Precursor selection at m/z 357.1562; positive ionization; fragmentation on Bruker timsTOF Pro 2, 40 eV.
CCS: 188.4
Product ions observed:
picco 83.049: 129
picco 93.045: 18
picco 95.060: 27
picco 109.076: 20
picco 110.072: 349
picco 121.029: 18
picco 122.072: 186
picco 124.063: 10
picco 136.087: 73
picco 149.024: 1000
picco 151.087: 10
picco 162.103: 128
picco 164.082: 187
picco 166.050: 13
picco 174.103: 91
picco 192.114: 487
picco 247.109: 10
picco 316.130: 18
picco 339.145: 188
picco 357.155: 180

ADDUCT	[M+H]+
PRECURSOR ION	C18H21N4O4+
FRAGMENTS	339.145 C18H19N4O3+; 192.114 C10H14N3O+; 164.082 C8H10N3O+; 149.024 C8H5O3+; 110.072 C5H8N3+
FORMULA	C18H20N4O4
RDBE	11
SMILES	Cc1nccc(NC2COCCC2NC(=O)c2cccc3c2OCO3)n1
